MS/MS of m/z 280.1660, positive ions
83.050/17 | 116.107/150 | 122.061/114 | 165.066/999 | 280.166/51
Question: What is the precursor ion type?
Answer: [M+H]+
Question: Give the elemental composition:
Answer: C14H21N3O3
Question: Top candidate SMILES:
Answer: COc1cccc(CNC(=O)N(C)CC2CCOC2)n1
Question: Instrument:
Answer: Bruker timsTOF Pro 2
Question: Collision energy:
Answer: 20 eV
Question: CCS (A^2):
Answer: 162.4
